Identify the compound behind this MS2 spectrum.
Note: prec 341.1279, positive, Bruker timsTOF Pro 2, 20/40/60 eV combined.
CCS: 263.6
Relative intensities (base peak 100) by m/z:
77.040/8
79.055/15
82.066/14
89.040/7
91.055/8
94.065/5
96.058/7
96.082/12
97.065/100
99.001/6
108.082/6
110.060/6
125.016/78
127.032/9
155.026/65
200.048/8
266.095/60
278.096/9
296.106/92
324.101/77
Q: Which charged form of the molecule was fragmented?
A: [M+H]+
Q: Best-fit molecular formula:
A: C16H21ClN2O4
Q: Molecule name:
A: 4-{[2-(4-chloro-2-methylphenoxy)acetamido]methyl}oxane-4-carboxamide
Q: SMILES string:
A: Cc1cc(Cl)ccc1OCC(=O)NCC1(C(N)=O)CCOCC1
